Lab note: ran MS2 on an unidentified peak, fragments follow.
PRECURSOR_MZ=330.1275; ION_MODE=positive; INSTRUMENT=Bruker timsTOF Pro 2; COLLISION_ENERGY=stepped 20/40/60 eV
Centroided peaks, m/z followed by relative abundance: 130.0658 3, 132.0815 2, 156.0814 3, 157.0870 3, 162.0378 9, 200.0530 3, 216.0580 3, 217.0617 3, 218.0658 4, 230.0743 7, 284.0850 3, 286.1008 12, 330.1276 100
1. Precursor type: [M+H]+
2. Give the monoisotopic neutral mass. 329.1198
3. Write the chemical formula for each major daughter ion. 286.1008 C15H16N3OS+, 230.0743 C12H12N3S+, 216.0580 C11H10N3S+
4. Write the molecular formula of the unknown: C17H19N3O2S
5. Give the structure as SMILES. c1c(-c2csc(N3CCOCC3)n2)ccc2c1CCCC(=O)N2
